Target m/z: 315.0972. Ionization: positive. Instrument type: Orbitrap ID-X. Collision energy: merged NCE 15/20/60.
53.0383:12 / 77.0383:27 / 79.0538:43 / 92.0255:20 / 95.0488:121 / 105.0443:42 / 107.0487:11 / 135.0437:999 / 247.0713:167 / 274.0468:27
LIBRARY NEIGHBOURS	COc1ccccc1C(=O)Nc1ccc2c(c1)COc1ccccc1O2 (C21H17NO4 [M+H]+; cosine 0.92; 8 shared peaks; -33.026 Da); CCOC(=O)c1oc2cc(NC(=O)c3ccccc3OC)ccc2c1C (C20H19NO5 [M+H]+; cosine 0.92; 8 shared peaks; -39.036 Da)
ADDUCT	[M+H]+
NEUTRAL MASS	314.0903
CANDIDATE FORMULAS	C14H16F2N2O2S (-0.4 ppm), C16H14N2O5 (-1.1 ppm), C22H12F2 (-2.5 ppm); 30 CHNOPSFCl formulas within 5 ppm
FORMULA	C16H14N2O5
RDBE	11
SMILES	C1=CC2OC1C1C(=O)N(NC(=O)c3ccccc3OC)C(=O)C21
